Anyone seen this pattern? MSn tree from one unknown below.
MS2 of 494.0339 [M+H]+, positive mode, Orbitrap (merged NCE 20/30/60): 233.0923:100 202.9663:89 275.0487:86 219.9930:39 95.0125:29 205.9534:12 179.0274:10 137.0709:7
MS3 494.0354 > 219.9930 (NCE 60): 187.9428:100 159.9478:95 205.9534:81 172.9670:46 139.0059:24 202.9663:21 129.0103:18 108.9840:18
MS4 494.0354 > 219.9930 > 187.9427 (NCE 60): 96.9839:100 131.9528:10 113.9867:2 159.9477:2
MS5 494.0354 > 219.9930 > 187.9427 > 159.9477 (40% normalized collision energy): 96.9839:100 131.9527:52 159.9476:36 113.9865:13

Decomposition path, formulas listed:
C21H18Cl2N3O5S+ -(C13H10N2O3S)-> C8H8Cl2NO2+ -(CH6N)-> C7H2Cl2O2+ -(CO)-> C6H2Cl2O+
formula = C21H17Cl2N3O5S
smiles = COc1ccc(NC(=O)c2ccco2)cc1NC(=S)NC(=O)c1cc(Cl)cc(Cl)c1OC
